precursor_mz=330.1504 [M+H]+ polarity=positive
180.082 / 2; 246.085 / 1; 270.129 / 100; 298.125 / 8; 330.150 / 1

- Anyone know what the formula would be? C19H20FNO3
- Translate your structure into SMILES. COC(C(=O)N1CCOC(c2cccc(F)c2)C1)c1ccccc1
- MS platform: Bruker timsTOF Pro 2
- Energy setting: 20 eV
- CCS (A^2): 171.5
